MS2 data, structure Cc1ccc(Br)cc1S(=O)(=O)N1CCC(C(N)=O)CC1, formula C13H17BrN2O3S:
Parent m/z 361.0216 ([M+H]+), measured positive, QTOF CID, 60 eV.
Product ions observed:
# >30%
89.039 [C7H5+], 90.047 [C7H6+], 168.965 [C7H6Br+]
# 5-30%
82.065 [C5H8N+]
# <5%
68.050 [C4H6N+]
Ion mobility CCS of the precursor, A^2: 168.6
